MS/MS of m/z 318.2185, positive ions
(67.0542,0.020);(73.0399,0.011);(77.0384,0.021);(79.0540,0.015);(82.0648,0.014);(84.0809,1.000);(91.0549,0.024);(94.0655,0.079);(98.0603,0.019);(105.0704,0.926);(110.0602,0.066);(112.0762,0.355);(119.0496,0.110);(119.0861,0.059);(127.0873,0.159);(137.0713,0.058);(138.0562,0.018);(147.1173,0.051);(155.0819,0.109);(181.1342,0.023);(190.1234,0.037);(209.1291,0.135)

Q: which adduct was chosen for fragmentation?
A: [M+H]+
Q: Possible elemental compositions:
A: C11H27N9S (+0.7 ppm), C18H27N3O2 (+2.8 ppm), C17H32ClNO2 (-2.9 ppm), C11H24FN9O (+7.7 ppm); 13 CHNOPSFCl formulas within 10 ppm
Q: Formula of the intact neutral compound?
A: C18H27N3O2
Q: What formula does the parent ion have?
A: C18H28N3O2+
Q: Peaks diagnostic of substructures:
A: 84.0809 = tetrahydropyridinium (piperidine type)
Q: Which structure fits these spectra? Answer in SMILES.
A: N1(C(N)=O)CCCC(C(=O)NCC(C)(C)c2ccccc2C)C1
Q: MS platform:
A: Bruker timsTOF Pro 2
Q: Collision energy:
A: 40 eV
Q: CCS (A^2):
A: 176.2
